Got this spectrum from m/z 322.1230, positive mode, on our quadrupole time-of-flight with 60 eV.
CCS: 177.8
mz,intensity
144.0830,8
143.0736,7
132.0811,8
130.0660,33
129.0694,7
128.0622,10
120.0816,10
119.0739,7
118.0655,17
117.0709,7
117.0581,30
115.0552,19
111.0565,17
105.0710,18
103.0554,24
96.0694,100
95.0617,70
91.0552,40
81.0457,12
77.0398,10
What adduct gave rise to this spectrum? [M+H]+. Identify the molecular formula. C15H19N3O3S. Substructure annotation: sulfonamide, benzene ring, morpholine, pyrazole. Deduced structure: Cc1n[nH]c(C)c1S(=O)(=O)N1CCOC(c2ccccc2)C1.
